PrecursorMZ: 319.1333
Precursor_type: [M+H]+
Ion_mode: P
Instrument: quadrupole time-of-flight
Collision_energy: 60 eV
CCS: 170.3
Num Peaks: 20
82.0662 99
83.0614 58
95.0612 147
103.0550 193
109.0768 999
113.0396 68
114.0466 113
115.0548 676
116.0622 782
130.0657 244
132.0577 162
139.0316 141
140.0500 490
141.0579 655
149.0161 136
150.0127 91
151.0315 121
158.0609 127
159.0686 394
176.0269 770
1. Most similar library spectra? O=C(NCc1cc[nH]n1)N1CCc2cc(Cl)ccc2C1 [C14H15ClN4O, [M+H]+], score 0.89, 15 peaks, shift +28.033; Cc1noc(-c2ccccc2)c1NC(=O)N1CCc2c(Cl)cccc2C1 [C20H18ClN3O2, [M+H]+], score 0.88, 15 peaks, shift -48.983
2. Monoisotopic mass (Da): 318.1247
3. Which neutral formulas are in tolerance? C16H19ClN4O (+4.0 ppm), C16H18F4O2 (+5.4 ppm), C10H20F2N2O7 (+6.8 ppm); 54 CHNOPSFCl formulas within 10 ppm
4. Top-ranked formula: C16H19ClN4O
5. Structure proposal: Cn1nccc1CCNC(=O)N1CCc2cc(Cl)ccc2C1
